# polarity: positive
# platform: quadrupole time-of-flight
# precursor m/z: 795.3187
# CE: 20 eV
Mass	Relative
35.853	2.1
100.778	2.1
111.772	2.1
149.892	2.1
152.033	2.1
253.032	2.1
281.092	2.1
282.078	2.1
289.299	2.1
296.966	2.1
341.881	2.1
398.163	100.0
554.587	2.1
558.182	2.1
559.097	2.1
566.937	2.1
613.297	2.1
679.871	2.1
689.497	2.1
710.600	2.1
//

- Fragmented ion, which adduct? [2M+H]+
- Enter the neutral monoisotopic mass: 397.1539
- Deduce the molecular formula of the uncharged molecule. C23H19N5O2
- Give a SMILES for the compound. Cc1c(C(=O)N2CC(c3ccccc3)c3ccccc32)cnn1-c1ccc(=O)[nH]n1
